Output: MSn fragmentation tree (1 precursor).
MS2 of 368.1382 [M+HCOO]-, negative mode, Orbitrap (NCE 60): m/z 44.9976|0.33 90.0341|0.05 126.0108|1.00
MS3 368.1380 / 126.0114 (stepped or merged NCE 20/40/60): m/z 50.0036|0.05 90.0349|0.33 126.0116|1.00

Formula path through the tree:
C17H23ClN3O4-, minus C11H18N2O4 gives C6H5ClN-
Empirical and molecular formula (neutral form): C16H22ClN3O2. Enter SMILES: O=C(NCC1(N2CCOCC2)CCC1)Nc1ccccc1Cl.
